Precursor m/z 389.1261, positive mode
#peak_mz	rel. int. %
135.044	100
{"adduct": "[M+H]+", "candidate_formulas": "C20H21ClN2O4 (-0.4 ppm), C11H14F6N8O (-1.7 ppm), C18H25FO4S2 (+2.6 ppm), C14H30ClN2O2PS2 (+3.5 ppm), C19H24ClF2O2P (+4.6 ppm); 73 CHNOPSFCl formulas within 5 ppm", "formula": "C20H21ClN2O4", "fragments": "135.044 C8H7O2+", "diagnostic_ions": "135.044 = methylenedioxybenzyl or methoxybenzoyl", "smiles": "O=C(COc1ccc(Cl)cc1)N1CCN(Cc2ccc3c(c2)OCO3)CC1", "name": "fipexide", "instrument": "Orbitrap ID-X", "collision_energy": "NCE 20"}
